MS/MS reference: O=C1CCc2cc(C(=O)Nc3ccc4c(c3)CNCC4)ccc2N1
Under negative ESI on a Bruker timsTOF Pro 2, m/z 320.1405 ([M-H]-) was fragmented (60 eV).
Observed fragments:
high: m/z 144.0448, 146.0607 [C9H8NO-]
mid: m/z 116.0529 [C8H6N-], 128.0489, 144.0706 [C9H8N2-]
CCS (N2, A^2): 188.9
